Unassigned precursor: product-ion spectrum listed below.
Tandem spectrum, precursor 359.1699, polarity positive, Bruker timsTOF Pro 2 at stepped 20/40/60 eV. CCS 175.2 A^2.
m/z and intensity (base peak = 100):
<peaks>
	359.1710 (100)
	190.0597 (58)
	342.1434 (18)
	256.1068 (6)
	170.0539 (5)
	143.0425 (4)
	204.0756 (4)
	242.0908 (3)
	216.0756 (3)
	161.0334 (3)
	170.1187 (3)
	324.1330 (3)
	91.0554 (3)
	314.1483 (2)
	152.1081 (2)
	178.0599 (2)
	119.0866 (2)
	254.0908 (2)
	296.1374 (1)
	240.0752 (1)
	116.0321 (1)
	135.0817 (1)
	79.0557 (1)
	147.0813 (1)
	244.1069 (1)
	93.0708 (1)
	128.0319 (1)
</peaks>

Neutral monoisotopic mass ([M+H]+): 359.1699 - 1.0073 = 358.1626 Da
Elemental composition C16H21F3N4O2 (+2.7 ppm, RDBE 7), picked from 68 formulas within 10 ppm.
My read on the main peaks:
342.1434 C16H19F3N3O2+, loss of ammonia (H3N)
256.1068 C12H13F3N3+, loss of C4H9NO2
242.0908 C11H11F3N3+, loss of C5H11NO2
190.0597 C7H7F3N3+, loss of C9H15NO2
Each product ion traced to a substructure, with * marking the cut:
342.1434 *C(=O)C1CCOC1C1CCN(c2nc(C)cc(C(F)(F)F)n2)CC1
256.1068 *C(*)C1CCN(c2nc(C)cc(C(F)(F)F)n2)CC1
242.0908 *C1CCN(c2nc(C)cc(C(F)(F)F)n2)CC1
With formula C16H21F3N4O2, the structure that explains the spectrum is Cc1cc(C(F)(F)F)nc(N2CCC(C3OCCC3C(N)=O)CC2)n1.
